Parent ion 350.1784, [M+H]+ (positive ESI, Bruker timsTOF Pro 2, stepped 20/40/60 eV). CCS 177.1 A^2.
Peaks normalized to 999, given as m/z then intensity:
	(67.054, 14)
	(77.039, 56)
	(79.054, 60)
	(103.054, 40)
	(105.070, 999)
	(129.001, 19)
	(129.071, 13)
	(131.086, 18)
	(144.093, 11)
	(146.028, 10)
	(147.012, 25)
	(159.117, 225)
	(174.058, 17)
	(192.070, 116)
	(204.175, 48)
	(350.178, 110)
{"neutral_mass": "349.1712", "precursor_ion": "C19H28NO3S+", "fragments": "204.175 C14H22N+, 192.070 C7H14NO3S+, 159.117 C12H15+, 105.070 C8H9+, 103.054 C8H7+, 79.054 C6H7+, 77.039 C6H5+", "diagnostic_ions": "77.039 = phenyl", "formula": "C19H27NO3S", "rdbe": "7", "groups": "amide, benzene ring", "smiles": "CCN(C(=O)C1CCS(=O)(=O)C1)C(Cc1ccc(C)cc1)C1CC1", "name": "N-[1-cyclopropyl-2-(4-methylphenyl)ethyl]-N-ethyl-1,1-dioxo-1lambda6-thiolane-3-carboxamide"}
